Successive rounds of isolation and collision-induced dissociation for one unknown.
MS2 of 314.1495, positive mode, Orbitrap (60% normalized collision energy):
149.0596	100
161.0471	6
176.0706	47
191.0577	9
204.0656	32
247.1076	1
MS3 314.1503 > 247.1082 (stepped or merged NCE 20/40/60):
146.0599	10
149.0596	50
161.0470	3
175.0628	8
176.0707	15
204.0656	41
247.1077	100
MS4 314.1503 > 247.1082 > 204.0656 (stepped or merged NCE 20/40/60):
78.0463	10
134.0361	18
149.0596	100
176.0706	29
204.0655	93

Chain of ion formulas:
C17H20N3O3+ -(C4H5N)-> C13H15N2O3+ -(C2H5N)-> C11H10NO3+
ADDUCT	[M+H]+
FORMULA	C17H19N3O3
SMILES	COc1cc2cc(C(=O)NCCn3cccc3)[nH]c2cc1OC
